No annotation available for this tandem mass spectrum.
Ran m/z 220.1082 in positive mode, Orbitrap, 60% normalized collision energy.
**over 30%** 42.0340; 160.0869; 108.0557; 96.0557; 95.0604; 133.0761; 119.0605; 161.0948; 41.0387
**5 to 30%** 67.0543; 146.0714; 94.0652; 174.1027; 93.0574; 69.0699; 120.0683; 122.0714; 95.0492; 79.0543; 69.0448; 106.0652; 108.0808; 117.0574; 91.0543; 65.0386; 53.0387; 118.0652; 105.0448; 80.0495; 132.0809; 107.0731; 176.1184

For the [M+H]+ case the neutral comes to 220.1082 - 1.0073 = 219.1009 Da.
We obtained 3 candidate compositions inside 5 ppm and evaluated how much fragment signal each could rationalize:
C11H13N3O2 +0.7 ppm, 100%
C8H14FN3O3 -4.5 ppm, 49%
C6H14ClN7 +4.6 ppm, 45%
Anyone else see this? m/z 160.0869 fits C9H10N3+ from C11H13N3O2 but nothing from C8H14FN3O3.
Best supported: C11H13N3O2, mass error +0.7 ppm, RDBE 7.
Breaking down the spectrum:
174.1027 C10H12N3+, loss of formic acid (or H2O + CO) (CH2O2)
161.0948 C9H11N3+, loss of C2H3O2
160.0869 C9H10N3+, loss of C2H4O2
146.0714 C8H8N3+, loss of C3H6O2
94.0652 C6H8N+, loss of C5H6N2O2
93.0574 C6H7N+, loss of C5H7N2O2
79.0543 C6H7+, loss of C5H7N3O2
Output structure Cc1cc(C(=O)O)c(C)n1-c1cnn(C)c1, formula C11H13N3O2.
